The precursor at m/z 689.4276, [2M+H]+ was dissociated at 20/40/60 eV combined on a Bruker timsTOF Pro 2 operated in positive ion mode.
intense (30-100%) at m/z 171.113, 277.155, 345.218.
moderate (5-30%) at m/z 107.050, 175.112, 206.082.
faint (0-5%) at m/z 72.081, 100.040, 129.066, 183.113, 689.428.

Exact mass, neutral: 344.2100. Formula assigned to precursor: C40H57N4O6+. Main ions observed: 345.218 C20H29N2O3+; 277.155 C15H21N2O3+; 171.113 C8H15N2O2+. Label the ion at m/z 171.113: C8H15N2O2+. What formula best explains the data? C20H28N2O3. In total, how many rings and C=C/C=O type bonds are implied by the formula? 8. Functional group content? amide; lactam; benzene ring. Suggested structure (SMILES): CC(C)N1CC(C(=O)NCc2ccccc2OC2CCCC2)CC1=O.
